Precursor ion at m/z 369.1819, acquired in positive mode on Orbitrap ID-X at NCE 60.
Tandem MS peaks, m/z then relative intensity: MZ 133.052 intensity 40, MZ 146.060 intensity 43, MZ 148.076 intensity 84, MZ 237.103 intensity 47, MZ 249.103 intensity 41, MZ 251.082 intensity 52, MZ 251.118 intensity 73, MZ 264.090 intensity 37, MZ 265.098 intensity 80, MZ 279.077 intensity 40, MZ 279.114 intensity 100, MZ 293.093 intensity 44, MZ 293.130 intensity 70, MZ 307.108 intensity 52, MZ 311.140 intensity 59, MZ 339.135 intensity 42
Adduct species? [M+H]+. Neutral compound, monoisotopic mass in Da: 368.1736. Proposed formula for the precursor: C21H25N2O4+. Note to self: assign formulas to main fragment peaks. 311.140 C18H19N2O3+, 293.130 C18H17N2O2+, 279.114 C17H15N2O2+. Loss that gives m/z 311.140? C3H6O. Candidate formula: C21H24N2O4. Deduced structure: CCOc1ccc(-c2cn(C)nc2-c2cc(OC)c(OC)c(OC)c2)cc1. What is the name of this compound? Tubulin inhibitor 1.
